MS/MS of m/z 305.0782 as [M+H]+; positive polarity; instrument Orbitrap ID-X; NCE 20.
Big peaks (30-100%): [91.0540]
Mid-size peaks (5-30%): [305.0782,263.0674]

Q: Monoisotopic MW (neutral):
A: 304.0704
Q: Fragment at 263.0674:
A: C13H15N2S2+
Q: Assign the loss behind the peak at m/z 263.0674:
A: C2H2O
Q: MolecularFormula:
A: C15H16N2OS2
Q: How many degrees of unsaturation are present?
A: 9
Q: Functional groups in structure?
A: ketone; thioether; benzene ring; pyrimidine
Q: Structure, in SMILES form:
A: CSc1nc(=S)n(Cc2ccccc2)c(C)c1C(C)=O
